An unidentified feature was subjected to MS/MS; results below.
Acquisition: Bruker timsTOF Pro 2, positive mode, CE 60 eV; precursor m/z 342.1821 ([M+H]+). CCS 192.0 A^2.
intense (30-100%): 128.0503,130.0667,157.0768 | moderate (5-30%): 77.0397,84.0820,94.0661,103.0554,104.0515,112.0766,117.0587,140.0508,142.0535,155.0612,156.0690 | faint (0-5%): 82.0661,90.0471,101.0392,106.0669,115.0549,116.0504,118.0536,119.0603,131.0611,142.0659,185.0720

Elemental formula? C19H23N3O3
Proposed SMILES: c1nn(-c2ccccc2)cc1CC(=O)N1CCC(C(=O)OCC)CC1
